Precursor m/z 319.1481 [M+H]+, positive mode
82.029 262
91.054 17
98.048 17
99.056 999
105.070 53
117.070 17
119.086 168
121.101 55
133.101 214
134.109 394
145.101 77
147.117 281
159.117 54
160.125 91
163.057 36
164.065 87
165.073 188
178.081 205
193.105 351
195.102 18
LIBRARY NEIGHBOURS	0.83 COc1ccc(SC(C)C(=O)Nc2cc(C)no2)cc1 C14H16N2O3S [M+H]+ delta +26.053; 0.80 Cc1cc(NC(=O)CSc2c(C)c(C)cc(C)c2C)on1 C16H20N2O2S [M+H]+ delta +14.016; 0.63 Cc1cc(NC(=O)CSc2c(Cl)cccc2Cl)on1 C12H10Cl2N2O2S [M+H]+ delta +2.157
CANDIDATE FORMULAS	C17H19F5 (+0.4 ppm), C11H21F3N2O5 (+1.8 ppm), C17H22N2O2S (+2.0 ppm); 45 CHNOPSFCl formulas within 10 ppm
FORMULA	C17H22N2O2S
PRECURSOR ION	C17H23N2O2S+
SMILES	Cc1cc(NC(=O)C(C)Sc2c(C)c(C)cc(C)c2C)on1
INSTRUMENT	Bruker timsTOF Pro 2
COLLISION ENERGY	40 eV
CCS	175.0
